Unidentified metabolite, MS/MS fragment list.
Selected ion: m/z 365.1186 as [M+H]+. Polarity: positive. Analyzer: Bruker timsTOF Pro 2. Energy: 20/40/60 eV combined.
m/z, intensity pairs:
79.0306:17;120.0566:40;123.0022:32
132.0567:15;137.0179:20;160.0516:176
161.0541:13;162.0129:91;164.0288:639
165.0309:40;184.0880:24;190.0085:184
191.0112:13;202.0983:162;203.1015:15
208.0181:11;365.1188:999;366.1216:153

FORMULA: C18H16N6OS
SMILES: CCCn1c(NC(=O)c2csc(-c3ncccn3)n2)nc2ccccc21
